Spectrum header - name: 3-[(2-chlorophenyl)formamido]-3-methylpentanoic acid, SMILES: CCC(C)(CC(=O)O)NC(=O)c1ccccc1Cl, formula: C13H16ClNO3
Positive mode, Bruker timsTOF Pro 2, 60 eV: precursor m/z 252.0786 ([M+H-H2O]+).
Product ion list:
high, >30%: m/z 75.0233 [C6H3+]; 111.0003 [C6H4Cl+]
mid, 5-30%: m/z 74.0150 [C6H2+]; 97.0647 [C6H9O+]; 138.9943 [C7H4ClO+]
low, <5%: m/z 73.0080 [C6H+]; 77.0400 [C6H5+]; 84.9844; 98.0734 [C6H10O+]; 139.0028
CCS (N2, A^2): 150.5
